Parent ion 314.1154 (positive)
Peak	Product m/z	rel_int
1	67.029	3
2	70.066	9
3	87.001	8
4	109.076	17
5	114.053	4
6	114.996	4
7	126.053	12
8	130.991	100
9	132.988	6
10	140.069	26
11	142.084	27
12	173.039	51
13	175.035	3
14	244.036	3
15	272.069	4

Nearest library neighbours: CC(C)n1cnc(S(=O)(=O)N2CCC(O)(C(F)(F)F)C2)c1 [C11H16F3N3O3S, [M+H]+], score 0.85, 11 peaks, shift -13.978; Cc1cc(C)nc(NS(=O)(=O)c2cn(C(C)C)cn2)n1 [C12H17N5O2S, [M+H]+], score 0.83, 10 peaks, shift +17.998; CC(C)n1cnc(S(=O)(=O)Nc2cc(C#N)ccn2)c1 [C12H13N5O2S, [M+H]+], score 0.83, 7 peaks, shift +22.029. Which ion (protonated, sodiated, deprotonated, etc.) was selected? [M+H]+. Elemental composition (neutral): C11H18F3N3O2S. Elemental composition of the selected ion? C11H19F3N3O2S+. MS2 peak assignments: 173.039 C6H9N2O2S+, 142.084 C5H11F3N+, 130.991 C3H3N2O2S+. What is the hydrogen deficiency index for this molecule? 3. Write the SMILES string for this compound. N(CC)(CCC(F)(F)F)S(=O)(=O)c1cn(C(C)C)cn1. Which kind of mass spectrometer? Bruker timsTOF Pro 2. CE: 40 eV. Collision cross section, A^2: 162.3.
